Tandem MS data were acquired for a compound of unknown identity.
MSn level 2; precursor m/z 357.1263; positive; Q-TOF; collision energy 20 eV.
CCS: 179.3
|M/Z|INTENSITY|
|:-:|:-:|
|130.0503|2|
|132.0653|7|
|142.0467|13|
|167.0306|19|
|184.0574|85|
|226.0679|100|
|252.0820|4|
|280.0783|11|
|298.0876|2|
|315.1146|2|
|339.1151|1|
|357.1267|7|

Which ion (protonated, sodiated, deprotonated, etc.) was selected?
[M+H]+
From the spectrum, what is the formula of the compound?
C16H18F2N2O5
Proposed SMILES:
CC(=O)NC(CC(=O)N1CCOCC1C(=O)O)c1c(F)cccc1F
